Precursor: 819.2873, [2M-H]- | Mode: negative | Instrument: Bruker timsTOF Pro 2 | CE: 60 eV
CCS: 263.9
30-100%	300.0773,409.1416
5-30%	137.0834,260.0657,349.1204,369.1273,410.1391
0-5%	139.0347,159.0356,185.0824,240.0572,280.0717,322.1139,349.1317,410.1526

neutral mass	410.1478
formula	C18H18F4N6O
precursor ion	C36H35F8N12O2-
fragments	137.0834 C6H9N4-
rdbe	11
groups	tertiary amine, benzene ring, pyrrolidine, trifluoromethyl, aryl fluoride
smiles	CCc1nc(CN2CCC(c3nc(-c4cccc(F)c4)no3)(C(F)(F)F)C2)n[nH]1
